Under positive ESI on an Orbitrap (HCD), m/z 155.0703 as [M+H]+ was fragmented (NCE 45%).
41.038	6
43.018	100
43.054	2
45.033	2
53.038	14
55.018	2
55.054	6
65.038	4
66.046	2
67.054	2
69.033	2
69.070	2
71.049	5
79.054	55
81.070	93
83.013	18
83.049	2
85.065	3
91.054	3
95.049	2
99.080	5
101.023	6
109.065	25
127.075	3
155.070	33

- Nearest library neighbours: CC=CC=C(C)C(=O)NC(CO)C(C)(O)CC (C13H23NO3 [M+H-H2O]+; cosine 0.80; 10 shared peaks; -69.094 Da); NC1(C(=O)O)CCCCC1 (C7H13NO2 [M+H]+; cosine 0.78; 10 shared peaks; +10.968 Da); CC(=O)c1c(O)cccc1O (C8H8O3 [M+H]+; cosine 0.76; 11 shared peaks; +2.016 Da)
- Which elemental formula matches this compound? C8H10O3
- Identify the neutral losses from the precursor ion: CO (carbon monoxide) to 127.075
- Which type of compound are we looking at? Pyranones and derivatives
- In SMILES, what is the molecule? c1(C)oc(=O)c(C)c(O)c1C
